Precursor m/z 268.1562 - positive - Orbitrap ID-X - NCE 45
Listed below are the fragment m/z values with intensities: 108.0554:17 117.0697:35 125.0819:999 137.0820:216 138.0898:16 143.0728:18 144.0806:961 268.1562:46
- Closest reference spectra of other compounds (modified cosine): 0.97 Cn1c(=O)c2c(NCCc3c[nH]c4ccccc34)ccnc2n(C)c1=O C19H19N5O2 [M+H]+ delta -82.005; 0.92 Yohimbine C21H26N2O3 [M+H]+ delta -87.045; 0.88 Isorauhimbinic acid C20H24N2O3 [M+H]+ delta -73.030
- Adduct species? [M+H]+
- Give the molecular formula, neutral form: C15H17N5
- Can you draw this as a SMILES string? Cc1cc(N)nc(NCCc2c[nH]c3ccccc23)n1
